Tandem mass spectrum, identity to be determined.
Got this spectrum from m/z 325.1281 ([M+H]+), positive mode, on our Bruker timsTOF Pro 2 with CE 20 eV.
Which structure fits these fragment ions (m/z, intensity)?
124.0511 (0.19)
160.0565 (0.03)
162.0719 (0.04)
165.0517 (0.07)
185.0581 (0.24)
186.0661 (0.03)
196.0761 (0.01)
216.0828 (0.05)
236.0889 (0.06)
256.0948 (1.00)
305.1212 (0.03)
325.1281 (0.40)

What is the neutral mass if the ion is [M+H]+? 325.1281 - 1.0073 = 324.1208 Da.
Of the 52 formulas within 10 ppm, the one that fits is C15H15F3N4O (+3.2 ppm, RDBE 9).
Main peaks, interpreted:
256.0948 C13H13F3NO+, loss of C2H3N3
236.0889 C13H12F2NO+, loss of C2H4FN3
216.0828 C13H11FNO+, loss of C2H5F2N3
185.0581 C10H8F3+, loss of C5H8N4O
124.0511 C5H6N3O+, loss of C10H10F3N
Substructure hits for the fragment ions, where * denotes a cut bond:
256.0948 *CCC(=O)NC1CC1c1ccccc1C(F)(F)F
185.0581 *C1CC1c1ccccc1C(F)(F)F
124.0511 *C(=O)CCn1ccnn1
The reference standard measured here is 3-(1H-1,2,3-triazol-1-yl)-N-{2-[2-(trifluoromethyl)phenyl]cyclopropyl}propanamide, C15H15F3N4O, O=C(CCn1ccnn1)NC1CC1c1ccccc1C(F)(F)F.
